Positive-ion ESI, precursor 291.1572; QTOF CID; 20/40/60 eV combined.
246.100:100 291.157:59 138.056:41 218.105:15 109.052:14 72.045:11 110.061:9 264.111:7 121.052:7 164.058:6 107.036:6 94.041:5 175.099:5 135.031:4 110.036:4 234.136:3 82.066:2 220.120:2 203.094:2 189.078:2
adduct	[M+H]+
candidate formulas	C13H18N6O2 (+2.8 ppm), C7H20F2N6O4 (-5.1 ppm), C17H22O4 (-6.5 ppm), C8H18F4N6O (+7.2 ppm); 21 CHNOPSFCl formulas within 10 ppm
formula	C13H18N6O2
fragments	246.100 C11H12N5O2+; 218.105 C10H12N5O+; 109.052 C4H5N4+
smiles	C1CC(c2nc(-c3ncc[nH]3)no2)CCN1C(=O)N(C)C
